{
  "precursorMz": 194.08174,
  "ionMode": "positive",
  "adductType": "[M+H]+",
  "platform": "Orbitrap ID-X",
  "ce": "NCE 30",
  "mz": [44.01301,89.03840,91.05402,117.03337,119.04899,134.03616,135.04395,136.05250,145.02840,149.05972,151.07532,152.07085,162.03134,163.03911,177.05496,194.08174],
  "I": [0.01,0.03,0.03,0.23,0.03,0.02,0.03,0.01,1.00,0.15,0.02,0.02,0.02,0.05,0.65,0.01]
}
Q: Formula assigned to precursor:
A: C10H12NO3+
Q: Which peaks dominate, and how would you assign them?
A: 177.05496 C10H9O3+, 163.03911 C9H7O3+, 149.05972 C9H9O2+, 145.02840 C9H5O2+, 117.03337 C8H5O+
Q: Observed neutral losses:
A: H3N (ammonia) to 177.05496, CH3NO (formamide (or NH3 + CO)) to 149.05972
Q: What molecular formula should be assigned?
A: C10H11NO3
Q: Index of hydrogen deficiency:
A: 6
Q: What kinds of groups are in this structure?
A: amide, phenol, methoxy, benzene ring
Q: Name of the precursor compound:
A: Ferulamide
Q: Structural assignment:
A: c1(C=CC(N)=O)ccc(O)c(OC)c1
